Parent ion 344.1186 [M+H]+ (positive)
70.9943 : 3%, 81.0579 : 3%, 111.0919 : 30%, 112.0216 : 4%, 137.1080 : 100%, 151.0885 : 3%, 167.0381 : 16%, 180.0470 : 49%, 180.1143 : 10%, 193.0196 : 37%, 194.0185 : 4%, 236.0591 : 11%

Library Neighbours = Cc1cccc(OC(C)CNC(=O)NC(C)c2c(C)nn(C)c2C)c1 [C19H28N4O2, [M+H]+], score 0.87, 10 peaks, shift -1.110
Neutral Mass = 343.1103
Formula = C16H17N5O2S
Fragments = 236.0591 C9H10N5OS+; 193.0196 C7H5N4OS+; 167.0381 C6H7N4S+
Smiles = Cc1cccc(OCCNC(=O)c2sc(-c3nnc[nH]3)nc2C)c1
Instrument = Bruker timsTOF Pro 2
Collision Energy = 40 eV
Ccs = 183.7
